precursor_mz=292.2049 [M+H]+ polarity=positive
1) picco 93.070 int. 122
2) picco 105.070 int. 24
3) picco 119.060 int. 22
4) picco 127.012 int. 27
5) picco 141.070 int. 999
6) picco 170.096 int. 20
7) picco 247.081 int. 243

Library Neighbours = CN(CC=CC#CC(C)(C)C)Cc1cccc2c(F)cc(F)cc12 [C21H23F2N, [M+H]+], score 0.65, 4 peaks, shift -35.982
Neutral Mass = 291.1987
Candidate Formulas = C13H29N3O2S (-1.5 ppm), C11H23F2N7 (-2.3 ppm), C21H25N (-3.7 ppm), C15H30ClNO2 (+3.8 ppm), C14H30NO3P (+4.4 ppm)
Formula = C21H25N
Precursor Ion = C21H26N+
Class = Naphthalenes
Smiles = c1ccc2cccc(CN(C)CC=CC#CC(C)(C)C)c2c1
Name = terbinafine
Instrument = Orbitrap ID-X
Collision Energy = NCE 30
